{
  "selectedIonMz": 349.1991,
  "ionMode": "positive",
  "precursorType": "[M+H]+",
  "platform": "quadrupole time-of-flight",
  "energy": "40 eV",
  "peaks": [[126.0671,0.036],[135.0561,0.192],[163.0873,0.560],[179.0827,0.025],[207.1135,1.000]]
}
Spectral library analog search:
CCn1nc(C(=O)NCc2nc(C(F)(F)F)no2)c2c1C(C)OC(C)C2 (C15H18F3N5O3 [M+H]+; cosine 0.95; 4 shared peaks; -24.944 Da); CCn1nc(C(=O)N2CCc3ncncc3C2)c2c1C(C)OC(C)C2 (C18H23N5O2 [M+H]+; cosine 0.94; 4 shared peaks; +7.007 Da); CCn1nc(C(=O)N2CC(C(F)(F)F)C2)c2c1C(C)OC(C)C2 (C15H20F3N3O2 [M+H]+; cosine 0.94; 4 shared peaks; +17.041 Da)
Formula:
C16H24N6O3
Annotated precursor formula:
C16H25N6O3+
Note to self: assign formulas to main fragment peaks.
207.1135 C11H15N2O2+; 163.0873 C9H11N2O+; 135.0561 C7H7N2O+; 126.0671 C5H8N3O+
Canonical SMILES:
CCn1nc(C(=O)NCc2nc(N(C)C)no2)c2c1C(C)OC(C)C2
